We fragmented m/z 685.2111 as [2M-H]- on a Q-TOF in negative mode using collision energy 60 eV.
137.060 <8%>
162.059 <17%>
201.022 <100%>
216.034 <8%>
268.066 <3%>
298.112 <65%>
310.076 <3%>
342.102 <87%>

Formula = C15H21NO6S
Precursor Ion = C30H41N2O12S2-
Fragments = 342.102 C15H20NO6S-, 310.076 C14H16NO5S-, 298.112 C14H20NO4S-, 268.066 C12H14NO4S-, 216.034 C8H10NO4S-, 201.022 C8H9O4S-, 162.059 C6H12NO2S-, 137.060 C8H9O2-
Smiles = COc1cc(OC)cc(S(=O)(=O)N2CCC(C(=O)O)C(C)C2)c1
